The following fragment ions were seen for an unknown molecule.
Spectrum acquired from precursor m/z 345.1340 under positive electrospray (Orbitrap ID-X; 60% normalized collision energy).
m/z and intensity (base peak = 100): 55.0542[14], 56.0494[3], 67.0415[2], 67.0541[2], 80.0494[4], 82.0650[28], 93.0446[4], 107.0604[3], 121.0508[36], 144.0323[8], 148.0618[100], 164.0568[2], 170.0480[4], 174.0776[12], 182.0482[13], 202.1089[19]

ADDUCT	[M+H]+
FORMULA	C15H17ClN8
SMILES	CN(c1ncc(Cl)cn1)C1CCN(c2ccc3nncn3n2)CC1
